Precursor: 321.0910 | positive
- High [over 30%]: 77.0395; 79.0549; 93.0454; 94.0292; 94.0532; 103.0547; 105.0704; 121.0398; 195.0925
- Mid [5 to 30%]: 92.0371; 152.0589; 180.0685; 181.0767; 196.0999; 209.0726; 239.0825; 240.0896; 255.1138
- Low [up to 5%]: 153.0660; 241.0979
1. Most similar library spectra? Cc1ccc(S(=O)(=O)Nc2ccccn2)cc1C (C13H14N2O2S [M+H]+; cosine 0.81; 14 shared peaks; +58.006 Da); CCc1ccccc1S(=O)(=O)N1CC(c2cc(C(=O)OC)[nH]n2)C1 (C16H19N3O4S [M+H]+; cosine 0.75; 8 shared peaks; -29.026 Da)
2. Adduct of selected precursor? [M+H]+
3. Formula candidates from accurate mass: C15H16N2O4S (+2.0 ppm), C11H23F2O2PS2 (-2.5 ppm), C12H20ClF3O2S (+3.9 ppm), C10H14F2N6O2S (-9.3 ppm); 78 CHNOPSFCl formulas within 10 ppm
4. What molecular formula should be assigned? C15H16N2O4S
5. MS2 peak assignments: 121.0398 C6H5N2O+, 105.0704 C8H9+, 103.0547 C8H7+, 94.0532 C5H6N2+, 94.0292 C5H4NO+, 93.0454 C5H5N2+, 92.0371 C5H4N2+, 77.0395 C6H5+
6. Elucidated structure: COC(=O)c1ccnc(NS(=O)(=O)c2ccc(C)c(C)c2)c1
7. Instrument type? Bruker timsTOF Pro 2
8. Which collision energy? 60 eV
9. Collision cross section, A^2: 175.1
